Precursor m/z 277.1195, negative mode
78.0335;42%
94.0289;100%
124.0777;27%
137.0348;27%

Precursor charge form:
[M-H]-
Candidate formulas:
C14H18N2O4 (+0.4 ppm), C9H19ClN6O2 (+3.5 ppm), C9H18F4N2O3 (+5.1 ppm); 19 CHNOPSFCl formulas within 10 ppm
Neutral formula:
C14H18N2O4
Fragment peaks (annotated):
137.0348 C6H5N2O2-; 124.0777 C7H10NO-; 94.0289 C5H4NO-; 78.0335 C5H4N-
Groups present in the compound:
carboxylic acid; amide; methoxy; pyridine
Substance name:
4-(2-methoxypyridine-3-amido)cyclohexane-1-carboxylic acid
Assigned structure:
COc1ncccc1C(=O)NC1CCC(C(=O)O)CC1
Instrument:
Bruker timsTOF Pro 2
CE:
60 eV
Collision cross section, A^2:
177.9
